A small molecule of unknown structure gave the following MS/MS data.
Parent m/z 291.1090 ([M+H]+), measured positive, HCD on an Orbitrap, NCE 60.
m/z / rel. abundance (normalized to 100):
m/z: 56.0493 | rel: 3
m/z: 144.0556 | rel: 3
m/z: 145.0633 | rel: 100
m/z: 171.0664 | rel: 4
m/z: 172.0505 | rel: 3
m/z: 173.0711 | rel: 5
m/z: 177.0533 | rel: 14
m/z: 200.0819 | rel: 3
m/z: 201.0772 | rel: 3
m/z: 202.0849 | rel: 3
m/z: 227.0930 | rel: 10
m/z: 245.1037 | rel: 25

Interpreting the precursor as [M+H]+ gives M = 291.1090 - 1.0073, i.e. 290.1017 Da.
Formula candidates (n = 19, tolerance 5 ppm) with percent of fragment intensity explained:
C13H14N4O4 +0.8 ppm, 100%
C9H19FO9 +1.4 ppm, 24%
C11H16F2N4OS +1.5 ppm, 59%
C14H10N8 -3.9 ppm, 63%
m/z 245.1037 unexplained by C14H10N8; explained by C13H14N4O4 as C12H13N4O2+.
C13H14N4O4 (+0.8 ppm, RDBE 9) gives the best fit to the product ions.
With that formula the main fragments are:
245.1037 C12H13N4O2+, loss of formic acid (or H2O + CO) (CH2O2)
227.0930 C12H11N4O+, loss of CH4O3
201.0772 C10H9N4O+, loss of C3H6O3
173.0711 C10H9N2O+, loss of C3H6N2O3
171.0664 C9H7N4+, loss of C4H8O4
145.0633 C8H7N3+, loss of C5H8NO4
56.0493 C3H6N+, loss of C10H9N3O4
All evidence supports C13H14N4O4 with the connectivity CC(O)(CNC(=O)c1ccc(-n2ccnc2)nc1)C(=O)O.
